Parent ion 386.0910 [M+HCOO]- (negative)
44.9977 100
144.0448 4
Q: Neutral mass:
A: 341.0931
Q: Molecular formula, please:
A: C18H16ClN3O2
Q: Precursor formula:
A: C19H17ClN3O4-
Q: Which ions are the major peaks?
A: 144.0448 C9H6NO-
Q: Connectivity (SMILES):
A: O=C(NCc1ccc(Cl)cc1)NCc1ccc(-c2ccoc2)nc1
Q: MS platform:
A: Orbitrap ID-X
Q: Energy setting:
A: NCE 60
